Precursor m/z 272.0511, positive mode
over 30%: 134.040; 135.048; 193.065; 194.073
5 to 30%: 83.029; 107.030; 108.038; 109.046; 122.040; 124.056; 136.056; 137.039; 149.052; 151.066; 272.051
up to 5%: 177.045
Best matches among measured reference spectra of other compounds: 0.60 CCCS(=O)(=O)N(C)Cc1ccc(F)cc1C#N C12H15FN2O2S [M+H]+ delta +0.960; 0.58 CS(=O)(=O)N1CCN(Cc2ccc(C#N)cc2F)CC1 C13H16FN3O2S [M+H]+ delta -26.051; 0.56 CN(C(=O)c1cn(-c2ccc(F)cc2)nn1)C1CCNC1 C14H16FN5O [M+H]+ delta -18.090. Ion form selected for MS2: [M+H]+. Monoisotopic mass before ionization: 271.0427. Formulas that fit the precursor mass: C15H7F2NO2 (-2.4 ppm), C10H10FN3O3S (+4.2 ppm), C10H5N7O3 (-5.8 ppm), C13H6F5N (+6.6 ppm), C13H9N3O2S (+8.4 ppm); 33 CHNOPSFCl formulas within 10 ppm. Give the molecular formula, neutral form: C10H10FN3O3S. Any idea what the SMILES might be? c1cc(C)c(-c2nnc(NS(C)(=O)=O)o2)cc1F. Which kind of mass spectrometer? Bruker timsTOF Pro 2. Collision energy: stepped 20/40/60 eV. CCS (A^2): 159.2.
